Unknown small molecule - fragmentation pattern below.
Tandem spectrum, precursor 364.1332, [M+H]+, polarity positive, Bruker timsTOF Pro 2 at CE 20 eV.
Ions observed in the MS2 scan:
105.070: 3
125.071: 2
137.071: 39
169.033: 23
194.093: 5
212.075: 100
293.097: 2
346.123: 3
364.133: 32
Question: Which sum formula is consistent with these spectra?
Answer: C17H21N3O4S
Question: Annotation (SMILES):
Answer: Cc1ccc(NC(=O)CN(C)S(=O)(=O)c2ccc(C)c(C)c2)c(O)n1
